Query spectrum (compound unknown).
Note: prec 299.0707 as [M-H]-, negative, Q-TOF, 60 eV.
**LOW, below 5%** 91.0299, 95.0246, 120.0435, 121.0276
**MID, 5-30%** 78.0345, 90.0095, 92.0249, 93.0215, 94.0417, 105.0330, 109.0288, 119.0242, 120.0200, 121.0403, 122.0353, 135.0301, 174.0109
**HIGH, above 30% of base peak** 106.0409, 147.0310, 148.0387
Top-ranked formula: C15H13ClN4O. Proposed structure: c12c(Cl)cccc1C(Nc1ncnc3onc(C)c13)CC2.
